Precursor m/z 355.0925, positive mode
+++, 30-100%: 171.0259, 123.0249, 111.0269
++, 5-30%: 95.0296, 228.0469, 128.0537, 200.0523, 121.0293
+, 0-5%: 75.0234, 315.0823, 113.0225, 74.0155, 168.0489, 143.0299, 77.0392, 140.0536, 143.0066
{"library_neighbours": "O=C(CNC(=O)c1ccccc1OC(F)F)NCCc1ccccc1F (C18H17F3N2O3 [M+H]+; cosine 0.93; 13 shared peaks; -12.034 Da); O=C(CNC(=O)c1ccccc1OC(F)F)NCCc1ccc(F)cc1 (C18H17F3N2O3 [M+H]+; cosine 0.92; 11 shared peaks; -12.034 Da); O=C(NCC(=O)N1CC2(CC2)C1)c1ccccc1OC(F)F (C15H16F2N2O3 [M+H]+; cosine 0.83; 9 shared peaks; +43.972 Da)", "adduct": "[M+H]+", "formula": "C16H16F2N2O3S", "groups": "amide, benzene ring, thiophene", "smiles": "O=C(CNC(=O)c1ccccc1OC(F)F)NCCc1cccs1", "name": "2-{[2-(difluoromethoxy)phenyl]formamido}-N-[2-(thiophen-2-yl)ethyl]acetamide", "instrument": "Bruker timsTOF Pro 2", "collision_energy": "20/40/60 eV combined", "ccs": "178.0"}
